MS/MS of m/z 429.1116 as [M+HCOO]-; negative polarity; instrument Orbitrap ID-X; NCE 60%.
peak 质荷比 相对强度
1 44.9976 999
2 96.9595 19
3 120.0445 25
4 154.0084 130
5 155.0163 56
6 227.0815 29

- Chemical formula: C20H20N2O4S
- What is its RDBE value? 12
- Write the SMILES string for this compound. N(Cc1ccco1)C(=O)c1ccc(N(C)S(=O)(=O)c2ccc(C)cc2)cc1
